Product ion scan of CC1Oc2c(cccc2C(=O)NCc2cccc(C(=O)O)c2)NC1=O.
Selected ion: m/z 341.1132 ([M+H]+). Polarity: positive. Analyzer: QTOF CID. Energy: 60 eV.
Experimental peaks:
# ABUNDANT (over 30%)
77.0393 [C6H5+] / 135.0443 [C8H7O2+]
# LESS ABUNDANT (5 to 30%)
79.0546 [C6H7+] / 89.0390 [C7H5+] / 91.0548 [C7H7+] / 106.0654 [C7H8N+] / 107.0498 [C7H7O+] / 119.0495 [C8H7O+] / 144.0441 [C9H6NO+] / 162.0557 [C9H8NO2+] / 190.0502 [C10H8NO3+]
